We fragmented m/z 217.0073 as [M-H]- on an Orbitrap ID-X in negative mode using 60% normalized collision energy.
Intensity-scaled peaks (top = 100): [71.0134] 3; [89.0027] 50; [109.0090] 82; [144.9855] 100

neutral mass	218.0146
precursor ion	C9H7ClFO3-
fragments	144.9855 C9H2Cl-; 109.0090 C6H2FO-; 89.0027 C6HO-
formula	C9H8ClFO3
rdbe	5
groups	carboxylic acid; benzene ring; aryl fluoride; aryl chloride
smiles	CC(Oc1ccc(F)cc1Cl)C(=O)O
name	2-(2-chloro-4-fluorophenoxy)propanoic acid
